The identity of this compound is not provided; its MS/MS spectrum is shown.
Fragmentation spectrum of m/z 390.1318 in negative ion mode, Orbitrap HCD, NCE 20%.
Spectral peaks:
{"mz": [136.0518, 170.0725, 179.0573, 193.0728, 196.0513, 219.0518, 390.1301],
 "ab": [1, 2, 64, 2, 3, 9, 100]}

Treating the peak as [M-H]- leaves a neutral of 390.1318 + 1.0073 = 391.1391 Da.
For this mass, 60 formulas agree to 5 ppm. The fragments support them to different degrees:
C19H17N7O3 -0.5 ppm, 100%
C19H25N3O2S2 +0.7 ppm, 100%
C11H21N9O5S +1.1 ppm, 100%
C16H18FN7O4 -3.5 ppm, 100%
Tied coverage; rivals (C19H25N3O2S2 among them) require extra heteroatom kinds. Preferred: C19H17N7O3, -0.5 ppm, RDBE 15.
Assigned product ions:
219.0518 C9H7N4O3-, loss of C10H9N3
196.0513 C11H6N3O-, loss of C8H10N4O2
179.0573 C7H7N4O2-, loss of C12H9N3O
Fragment-to-structure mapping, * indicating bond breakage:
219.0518 *C(=O)Cn1cnc2c1c(=O)n(C)c(=O)n2C
196.0513 *C(=O)Nc1ccc(-c2ccccc2)nn1
179.0573 *n1cnc2c1c(=O)n(C)c(=O)n2C
Taken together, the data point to Cn1c(=O)c2c(ncn2CC(=O)Nc2ccc(-c3ccccc3)nn2)n(C)c1=O (C19H17N7O3).
